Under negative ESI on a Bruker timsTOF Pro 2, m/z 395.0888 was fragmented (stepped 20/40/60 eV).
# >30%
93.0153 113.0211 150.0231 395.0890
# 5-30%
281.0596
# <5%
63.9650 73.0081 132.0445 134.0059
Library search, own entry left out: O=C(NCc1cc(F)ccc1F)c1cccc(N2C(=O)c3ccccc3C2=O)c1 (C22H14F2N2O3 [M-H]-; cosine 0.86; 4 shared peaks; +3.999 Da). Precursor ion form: [M-H]-. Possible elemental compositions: C18H18F2N2O4S (+1.4 ppm), C14H23ClFN4O2PS (+2.2 ppm), C14H18F2N2O9 (-4.9 ppm); 206 CHNOPSFCl formulas within 10 ppm. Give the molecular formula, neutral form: C18H18F2N2O4S. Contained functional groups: amide, sulfonamide, benzene ring, morpholine, aryl fluoride. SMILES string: c1(F)ccc(F)c(C(=O)NCc2ccccc2S(=O)(=O)N2CCOCC2)c1.
